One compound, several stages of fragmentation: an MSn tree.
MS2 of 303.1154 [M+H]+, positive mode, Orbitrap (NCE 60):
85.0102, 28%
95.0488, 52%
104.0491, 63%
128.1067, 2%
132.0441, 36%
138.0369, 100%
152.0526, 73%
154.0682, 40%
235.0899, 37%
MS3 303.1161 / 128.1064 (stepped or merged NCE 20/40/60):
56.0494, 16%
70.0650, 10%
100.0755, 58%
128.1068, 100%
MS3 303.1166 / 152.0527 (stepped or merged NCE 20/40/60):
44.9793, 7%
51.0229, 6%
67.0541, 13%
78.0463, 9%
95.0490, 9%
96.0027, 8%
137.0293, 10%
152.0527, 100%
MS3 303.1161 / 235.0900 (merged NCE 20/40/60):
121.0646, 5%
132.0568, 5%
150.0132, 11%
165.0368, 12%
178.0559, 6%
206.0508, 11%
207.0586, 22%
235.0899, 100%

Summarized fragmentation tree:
C16H19N2O2S+, minus C8H9NO2 gives C8H10NS+
Q: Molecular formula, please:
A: C16H18N2O2S
Q: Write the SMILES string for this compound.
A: CCc1ccc(C(C)=NNC(=O)C(O)c2ccccc2)s1
